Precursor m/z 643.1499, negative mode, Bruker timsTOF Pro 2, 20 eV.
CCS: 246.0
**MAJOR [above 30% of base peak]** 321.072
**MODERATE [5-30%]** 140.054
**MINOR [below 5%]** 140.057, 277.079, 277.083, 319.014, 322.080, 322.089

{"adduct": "[2M-H]-", "formula": "C15H15FN2O3S", "smiles": "C(C)(C)c1nc(CC(=O)Nc2ccc(F)c(C(=O)O)c2)cs1"}
